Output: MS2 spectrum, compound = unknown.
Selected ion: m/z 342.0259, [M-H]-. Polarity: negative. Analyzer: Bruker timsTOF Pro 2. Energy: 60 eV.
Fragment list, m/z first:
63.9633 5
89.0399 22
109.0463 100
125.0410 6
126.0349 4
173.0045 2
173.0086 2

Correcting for [M-H]-, the parent compound comes out at 342.0259 + 1.0073 = 343.0332 Da.
Accurate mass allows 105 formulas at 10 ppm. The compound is C14H11F2NO5S (+1.7 ppm, 9 rings plus double bonds).
Taking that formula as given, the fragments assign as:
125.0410 C7H6FO-, loss of C7H4FNO4S
109.0463 C7H6F-, loss of C7H4FNO5S
89.0399 C7H5-, loss of C7H5F2NO5S
63.9633 O2S-, loss of C14H10F2NO3
For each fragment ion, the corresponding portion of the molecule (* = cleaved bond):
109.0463 *c1cc(*)c(F)c(C)c1
Record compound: 2-fluoro-5-[(2-fluoro-6-hydroxyphenyl)sulfamoyl]-3-methylbenzoic acid [C14H11F2NO5S] Cc1cc(S(=O)(=O)Nc2c(O)cccc2F)cc(C(=O)O)c1F
